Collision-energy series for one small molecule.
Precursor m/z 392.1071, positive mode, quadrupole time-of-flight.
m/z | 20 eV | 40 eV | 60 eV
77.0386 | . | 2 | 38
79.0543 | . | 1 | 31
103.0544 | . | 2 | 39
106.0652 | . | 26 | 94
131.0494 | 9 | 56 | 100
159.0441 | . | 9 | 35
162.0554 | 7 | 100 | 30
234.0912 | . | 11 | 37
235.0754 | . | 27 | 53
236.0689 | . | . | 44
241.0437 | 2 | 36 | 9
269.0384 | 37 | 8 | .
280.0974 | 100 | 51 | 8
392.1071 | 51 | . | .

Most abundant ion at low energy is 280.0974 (C17H14NO3+); at high energy it is 131.0494 (C9H7O+).
Question: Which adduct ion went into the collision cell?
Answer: [M+H]+
Question: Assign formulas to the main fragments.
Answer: 280.0974 C17H14NO3+; 269.0384 C14H9N2O2S+; 241.0437 C13H9N2OS+; 236.0689 C15H10NO2+; 235.0754 C16H11O2+; 234.0912 C16H12NO+; 162.0554 C9H8NO2+; 159.0441 C10H7O2+
Question: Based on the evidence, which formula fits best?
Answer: C21H17N3O3S
Question: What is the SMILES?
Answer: Cc1ccc(NC(=O)c2oc3ccccc3c2CSc2ncccn2)c(O)c1
Question: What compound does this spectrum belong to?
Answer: N-(2-hydroxy-4-methylphenyl)-3-[(pyrimidin-2-ylsulfanyl)methyl]-1-benzofuran-2-carboxamide
